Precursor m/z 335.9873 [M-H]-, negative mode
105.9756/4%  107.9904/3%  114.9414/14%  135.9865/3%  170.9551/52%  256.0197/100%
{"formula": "C12H13Cl2NO4S", "fragments": "256.0197 C11H11ClNO2S-; 170.9551 C6H2ClNOS-; 114.9414 C4ClS-", "smiles": "O1CCC(N(CC(=O)O)C(=O)c2cc(Cl)sc2Cl)CC1", "instrument": "Bruker timsTOF Pro 2", "collision_energy": "40 eV", "ccs": "184.5"}
